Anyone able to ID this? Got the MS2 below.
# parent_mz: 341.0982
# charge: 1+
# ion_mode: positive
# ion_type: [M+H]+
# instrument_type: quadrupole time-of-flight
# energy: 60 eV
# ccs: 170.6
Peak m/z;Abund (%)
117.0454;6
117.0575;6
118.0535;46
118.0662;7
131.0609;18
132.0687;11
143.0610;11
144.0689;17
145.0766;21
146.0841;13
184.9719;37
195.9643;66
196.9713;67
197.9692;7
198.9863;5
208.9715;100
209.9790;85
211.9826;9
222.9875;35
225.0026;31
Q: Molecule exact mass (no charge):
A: 340.0899
Q: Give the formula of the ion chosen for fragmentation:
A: C14H22BrN4O+
Q: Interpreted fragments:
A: 209.9790 C8H7BrN2+, 208.9715 C8H6BrN2+, 196.9713 C7H6BrN2+, 195.9643 C7H5BrN2+, 118.0535 C7H6N2+
Q: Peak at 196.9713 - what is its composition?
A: C7H6BrN2+
Q: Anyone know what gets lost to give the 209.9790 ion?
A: C6H15N2O
Q: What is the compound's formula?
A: C14H21BrN4O
Q: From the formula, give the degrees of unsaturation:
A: 6
Q: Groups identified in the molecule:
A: urea, piperidine, pyrimidine, aryl bromide
Q: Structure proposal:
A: C(C)(C)N(C)C(=O)N1CCCC(c2ncc(Br)cn2)C1
